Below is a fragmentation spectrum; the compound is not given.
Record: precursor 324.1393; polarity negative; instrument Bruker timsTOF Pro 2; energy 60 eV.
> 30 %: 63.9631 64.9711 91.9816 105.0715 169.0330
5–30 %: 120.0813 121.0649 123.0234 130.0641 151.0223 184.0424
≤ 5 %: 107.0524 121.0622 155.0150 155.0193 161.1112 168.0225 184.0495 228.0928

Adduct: [M-H]-
Formula: C15H23N3O3S
Smiles: Cc1ccc(C)c(S(=O)(=O)NCCNC(=O)NCC2CC2)c1
